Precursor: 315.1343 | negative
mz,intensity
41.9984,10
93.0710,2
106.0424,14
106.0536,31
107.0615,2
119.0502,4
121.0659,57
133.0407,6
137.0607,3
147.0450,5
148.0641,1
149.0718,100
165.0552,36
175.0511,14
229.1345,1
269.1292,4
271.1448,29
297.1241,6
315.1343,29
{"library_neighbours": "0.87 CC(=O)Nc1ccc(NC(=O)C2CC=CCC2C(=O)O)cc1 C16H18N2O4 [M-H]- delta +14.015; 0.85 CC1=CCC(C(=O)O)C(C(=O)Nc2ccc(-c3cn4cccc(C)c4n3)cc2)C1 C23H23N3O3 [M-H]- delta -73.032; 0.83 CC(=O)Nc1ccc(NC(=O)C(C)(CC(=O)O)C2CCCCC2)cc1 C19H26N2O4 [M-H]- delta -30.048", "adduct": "[M-H]-", "neutral_mass": "316.1423", "formula": "C17H20N2O4", "fragments": "271.1448 C16H19N2O2-, 175.0511 C9H7N2O2-, 165.0552 C9H9O3-, 149.0718 C8H9N2O-, 121.0659 C8H9O-, 106.0536 C6H6N2-, 106.0424 C7H6O-, 41.9984 CNO-", "smiles": "CC(=O)Nc1ccc(NC(=O)C2CC(C)=CCC2C(=O)O)cc1", "instrument": "Orbitrap ID-X, MSn scans merged into one pseudo-MS2", "collision_energy": "NCE 20/30/40/60 merged"}
